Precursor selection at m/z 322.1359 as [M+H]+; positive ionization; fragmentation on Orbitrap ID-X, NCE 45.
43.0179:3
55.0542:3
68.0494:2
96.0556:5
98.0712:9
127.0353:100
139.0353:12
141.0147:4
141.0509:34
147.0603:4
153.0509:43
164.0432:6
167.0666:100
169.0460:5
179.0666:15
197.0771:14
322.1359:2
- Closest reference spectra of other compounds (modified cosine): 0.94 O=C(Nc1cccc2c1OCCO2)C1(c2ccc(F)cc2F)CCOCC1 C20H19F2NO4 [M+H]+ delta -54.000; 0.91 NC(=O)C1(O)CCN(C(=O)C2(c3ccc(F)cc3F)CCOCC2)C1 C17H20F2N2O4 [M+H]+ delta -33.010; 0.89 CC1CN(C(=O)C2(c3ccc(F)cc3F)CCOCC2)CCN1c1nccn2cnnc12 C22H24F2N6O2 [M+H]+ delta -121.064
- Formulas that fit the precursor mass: C16H17F2N3O2 (-0.8 ppm), C13H24ClN3O2S (+2.6 ppm), C18H21ClFNO (-2.9 ppm), C11H20F5N3S (-3.7 ppm), C9H14F3N9O (+4.0 ppm); 23 CHNOPSFCl formulas within 5 ppm
- MolecularFormula: C16H17F2N3O2
- Main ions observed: 197.0771 C11H11F2O+, 179.0666 C11H9F2+, 167.0666 C10H9F2+, 153.0509 C9H7F2+, 141.0509 C8H7F2+, 139.0353 C8H5F2+, 127.0353 C7H5F2+, 98.0712 C4H8N3+
- Elucidated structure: Cn1cc(NC(=O)C2(c3ccc(F)cc3F)CCOCC2)cn1
